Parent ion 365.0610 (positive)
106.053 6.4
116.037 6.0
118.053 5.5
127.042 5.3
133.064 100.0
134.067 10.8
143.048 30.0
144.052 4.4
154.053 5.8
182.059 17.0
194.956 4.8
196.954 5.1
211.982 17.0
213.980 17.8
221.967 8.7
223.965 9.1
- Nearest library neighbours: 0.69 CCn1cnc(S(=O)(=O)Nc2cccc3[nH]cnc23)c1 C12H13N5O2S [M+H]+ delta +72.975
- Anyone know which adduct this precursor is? [M+H]+
- Neutral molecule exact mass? 364.0535
- Based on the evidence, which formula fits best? C15H17BrN4O2
- Putative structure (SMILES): O=C(COC1CCCC1)Nc1cc(Br)ccc1-n1cncn1
- Give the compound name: N-[5-bromo-2-(1H-1,2,4-triazol-1-yl)phenyl]-2-(cyclopentyloxy)acetamide
- Which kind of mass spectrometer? Bruker timsTOF Pro 2
- Energy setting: 60 eV
- Collision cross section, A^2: 182.7
